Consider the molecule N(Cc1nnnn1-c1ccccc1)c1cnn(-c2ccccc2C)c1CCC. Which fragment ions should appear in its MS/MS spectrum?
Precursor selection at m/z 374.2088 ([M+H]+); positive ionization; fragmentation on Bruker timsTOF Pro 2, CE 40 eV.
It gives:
above 30% of base peak: 131.061, 160.113, 184.088, 198.103, 228.150. 5-30%: 94.065, 118.066, 213.126.
CCS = 194.0
